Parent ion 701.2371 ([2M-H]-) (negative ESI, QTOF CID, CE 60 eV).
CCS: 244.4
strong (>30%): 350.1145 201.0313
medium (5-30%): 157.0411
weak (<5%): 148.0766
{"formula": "C19H17N3O4", "smiles": "C(=O)(Cn1c(=O)[nH]c2ccccc2c1=O)N1CCc2ccc(O)cc2C1", "name": "3-[2-(7-hydroxy-1,2,3,4-tetrahydroisoquinolin-2-yl)-2-oxoethyl]-1,2,3,4-tetrahydroquinazoline-2,4-dione"}
